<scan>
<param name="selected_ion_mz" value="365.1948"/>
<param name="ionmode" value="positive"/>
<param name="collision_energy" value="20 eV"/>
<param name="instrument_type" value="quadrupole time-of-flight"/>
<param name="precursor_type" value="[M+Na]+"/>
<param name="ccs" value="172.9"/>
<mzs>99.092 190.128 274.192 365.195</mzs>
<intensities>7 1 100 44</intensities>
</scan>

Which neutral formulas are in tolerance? C19H26N4O2 (0.0 ppm), C12H23FN10O (+4.5 ppm), C17H31N2O3P (-4.8 ppm), C15H22N10 (+7.9 ppm), C14H32FN2O4P (-8.2 ppm); 32 CHNOPSFCl formulas within 10 ppm
Assigned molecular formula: C19H26N4O2
Parent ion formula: C19H26N4NaO2+
Assign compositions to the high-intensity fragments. 274.192 C16H24N3O+, 99.092 C5H11N2+
Give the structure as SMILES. Cc1cc(C)cc(CCNC(=O)N2CCN(Cc3ccon3)CC2)c1
